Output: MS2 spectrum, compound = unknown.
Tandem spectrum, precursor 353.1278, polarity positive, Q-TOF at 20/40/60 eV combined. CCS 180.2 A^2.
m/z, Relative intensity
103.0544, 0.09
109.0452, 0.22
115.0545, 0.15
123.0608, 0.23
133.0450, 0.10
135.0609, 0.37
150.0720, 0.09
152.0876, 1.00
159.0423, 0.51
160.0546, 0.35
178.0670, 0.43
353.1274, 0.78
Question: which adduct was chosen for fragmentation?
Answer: [M+H]+
Question: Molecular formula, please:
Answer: C18H16F4N2O
Question: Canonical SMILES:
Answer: O=C(NCc1cccc(C(F)(F)F)c1)N1CCc2c(F)cccc2C1
Question: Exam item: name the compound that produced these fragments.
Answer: 5-fluoro-N-{[3-(trifluoromethyl)phenyl]methyl}-1,2,3,4-tetrahydroisoquinoline-2-carboxamide
